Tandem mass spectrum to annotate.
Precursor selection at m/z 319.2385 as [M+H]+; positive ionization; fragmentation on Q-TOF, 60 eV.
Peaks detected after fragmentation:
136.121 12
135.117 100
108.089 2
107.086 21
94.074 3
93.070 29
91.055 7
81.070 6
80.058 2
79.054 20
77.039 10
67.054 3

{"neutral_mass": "318.2307", "fragments": "135.117 C10H15+; 107.086 C8H11+; 93.070 C7H9+; 79.054 C6H7+; 77.039 C6H5+", "formula": "C19H30N2O2", "rdbe": "6", "groups": "amide; piperidine", "smiles": "CC(=O)NCC1CCN(C(=O)C23CC4CC(CC(C4)C2)C3)CC1"}
